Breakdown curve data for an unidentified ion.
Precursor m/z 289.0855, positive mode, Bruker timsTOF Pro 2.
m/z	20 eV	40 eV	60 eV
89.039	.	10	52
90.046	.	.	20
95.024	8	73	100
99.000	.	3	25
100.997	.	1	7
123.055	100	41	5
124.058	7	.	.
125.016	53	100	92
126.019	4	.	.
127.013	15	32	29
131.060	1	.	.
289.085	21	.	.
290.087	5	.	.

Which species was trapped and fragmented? [M+H]+
What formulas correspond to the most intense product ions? 125.016 C7H6Cl+, 90.046 C7H6+, 89.039 C7H5+
Q: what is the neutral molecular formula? C14H13ClN4O
Report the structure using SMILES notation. n1oc(-c2cnn(CC)c2)nc1Cc1ccc(Cl)cc1
Identity: 3-[(4-chlorophenyl)methyl]-5-(1-ethyl-1H-pyrazol-4-yl)-1,2,4-oxadiazole
